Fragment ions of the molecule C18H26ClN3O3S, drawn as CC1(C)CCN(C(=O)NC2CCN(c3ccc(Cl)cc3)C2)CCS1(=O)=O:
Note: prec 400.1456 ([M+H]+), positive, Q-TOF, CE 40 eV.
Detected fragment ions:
223.0639 ... 100
180.0583 ... 41
122.0276 ... 26
195.0328 ... 14
178.0902 ... 13
178.0424 ... 9
104.0170 ... 7
138.0110 ... 3
